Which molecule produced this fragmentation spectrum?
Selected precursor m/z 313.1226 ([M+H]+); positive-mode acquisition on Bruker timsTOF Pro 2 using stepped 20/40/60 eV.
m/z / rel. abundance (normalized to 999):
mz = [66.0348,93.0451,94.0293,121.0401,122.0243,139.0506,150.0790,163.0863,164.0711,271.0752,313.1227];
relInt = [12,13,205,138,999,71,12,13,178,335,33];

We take [M+H]+, so the intact neutral weighs 313.1226 - 1.0073 = 312.1153 Da.
Accurate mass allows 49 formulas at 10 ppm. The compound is C14H20N2O4S (+3.0 ppm, 6 rings plus double bonds).
Peak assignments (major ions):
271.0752 C11H15N2O4S+, loss of propene (C3H6)
164.0711 C9H10NO2+, loss of C5H11NO2S
122.0243 C6H4NO2+, loss of C8H17NO2S
121.0401 C6H5N2O+, loss of C8H16O3S
94.0293 C5H4NO+, loss of C9H17NO3S
Fragment-to-structure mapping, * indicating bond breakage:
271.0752 *Oc1ncccc1C(=O)NC1(C)CCS(=O)(=O)C1
164.0711 *C(=O)c1cccnc1OC(C)C
122.0243 *Oc1ncccc1C(*)=O
121.0401 *NC(=O)c1cccnc1*
The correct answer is N-(3-methyl-1,1-dioxo-1lambda6-thiolan-3-yl)-2-(propan-2-yloxy)pyridine-3-carboxamide, C14H20N2O4S, SMILES CC(C)Oc1ncccc1C(=O)NC1(C)CCS(=O)(=O)C1.
